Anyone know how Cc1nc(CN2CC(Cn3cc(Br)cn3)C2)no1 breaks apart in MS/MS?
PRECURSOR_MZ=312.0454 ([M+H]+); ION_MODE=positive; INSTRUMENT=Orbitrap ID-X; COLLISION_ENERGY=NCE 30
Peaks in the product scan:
84.0554 (110) = C3H6N3+
124.0867 (125) = C6H10N3+
126.0660 (183) = C5H8N3O+
198.9864 (52) = C7H8BrN2+
228.0130 (999) = C8H11BrN3+
241.0081 (84)
270.0347 (117) = C9H13BrN5+
312.0453 (284) = C11H15BrN5O+
